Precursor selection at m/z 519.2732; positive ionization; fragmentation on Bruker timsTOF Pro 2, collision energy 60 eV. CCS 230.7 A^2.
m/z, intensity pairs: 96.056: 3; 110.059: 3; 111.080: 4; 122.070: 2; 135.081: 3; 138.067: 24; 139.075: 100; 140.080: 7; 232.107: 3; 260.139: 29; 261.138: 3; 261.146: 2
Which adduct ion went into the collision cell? [2M+H]+
Candidate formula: C14H17N3O2
Peak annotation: 260.139 C14H18N3O2+, 138.067 C6H8N3O+, 135.081 C9H11O+
What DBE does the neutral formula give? 8
Propose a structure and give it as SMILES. CCc1ccccc1OCc1nnc2n1CCOC2
